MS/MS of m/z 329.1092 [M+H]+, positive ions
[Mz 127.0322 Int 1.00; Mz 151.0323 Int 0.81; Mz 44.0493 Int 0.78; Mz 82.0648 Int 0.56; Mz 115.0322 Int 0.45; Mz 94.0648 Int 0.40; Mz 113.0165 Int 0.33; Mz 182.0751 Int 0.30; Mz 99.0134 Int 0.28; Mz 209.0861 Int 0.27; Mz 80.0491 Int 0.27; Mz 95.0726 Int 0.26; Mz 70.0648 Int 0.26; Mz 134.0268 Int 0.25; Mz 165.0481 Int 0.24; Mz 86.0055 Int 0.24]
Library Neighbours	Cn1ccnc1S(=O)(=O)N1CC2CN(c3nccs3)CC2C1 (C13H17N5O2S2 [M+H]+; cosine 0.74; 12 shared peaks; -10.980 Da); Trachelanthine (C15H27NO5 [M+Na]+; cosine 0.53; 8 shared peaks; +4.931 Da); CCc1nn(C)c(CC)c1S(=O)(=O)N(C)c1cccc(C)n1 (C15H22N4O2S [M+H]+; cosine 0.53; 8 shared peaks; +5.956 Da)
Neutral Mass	328.1028
Formula	C13H20N4O2S2
Fragments	151.0323 C7H7N2S+; 127.0322 C5H7N2S+; 115.0322 C4H7N2S+; 82.0648 C5H8N+; 44.0493 C2H6N+
Diagnostic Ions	70.0648 = pyrrolinium (proline/pyrrolidine immonium)
Smiles	O=S(=O)(N1CCCC1)N1CC2CN(c3nccs3)CC2C1
Instrument	Orbitrap ID-X
Collision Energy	NCE 60
